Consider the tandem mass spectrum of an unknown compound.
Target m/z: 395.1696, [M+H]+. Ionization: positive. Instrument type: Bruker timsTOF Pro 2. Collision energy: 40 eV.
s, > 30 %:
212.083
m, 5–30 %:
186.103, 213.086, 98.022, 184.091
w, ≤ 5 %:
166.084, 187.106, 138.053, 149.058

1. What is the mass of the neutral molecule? 394.1617
2. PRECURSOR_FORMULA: C19H22F3N4O2+
3. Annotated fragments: 166.084 C7H11F3N+, 98.022 C2H3F3N+
4. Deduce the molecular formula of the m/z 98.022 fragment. C2H3F3N+
5. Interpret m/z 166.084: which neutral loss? C12H11N3O2
6. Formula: C19H21F3N4O2
7. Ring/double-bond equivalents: 10
8. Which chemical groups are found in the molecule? urea; benzene ring; pyrimidine; trifluoromethyl
9. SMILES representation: Cc1ccnc(-c2ccc(NC(=O)NC(CC3CCCO3)C(F)(F)F)cc2)n1
